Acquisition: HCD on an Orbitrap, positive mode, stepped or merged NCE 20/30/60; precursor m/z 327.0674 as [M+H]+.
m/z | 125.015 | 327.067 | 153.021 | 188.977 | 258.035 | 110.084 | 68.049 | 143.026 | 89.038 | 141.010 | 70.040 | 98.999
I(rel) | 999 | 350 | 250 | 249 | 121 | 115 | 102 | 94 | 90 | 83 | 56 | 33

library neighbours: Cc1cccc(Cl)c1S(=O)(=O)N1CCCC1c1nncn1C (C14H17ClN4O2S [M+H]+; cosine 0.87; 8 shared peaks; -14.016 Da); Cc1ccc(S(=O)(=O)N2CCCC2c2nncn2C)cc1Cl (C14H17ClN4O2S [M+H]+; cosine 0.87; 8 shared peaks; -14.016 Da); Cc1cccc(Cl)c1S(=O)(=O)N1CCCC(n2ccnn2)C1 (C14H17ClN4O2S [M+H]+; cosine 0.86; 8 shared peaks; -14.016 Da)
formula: C13H15ClN4O2S
fragments: 258.035 C11H13ClNO2S+, 188.977 C7H6ClO2S+, 125.015 C7H6Cl+
smiles: S(=O)(=O)(c1cc(Cl)ccc1C)N1CCC(n2ccnn2)C1
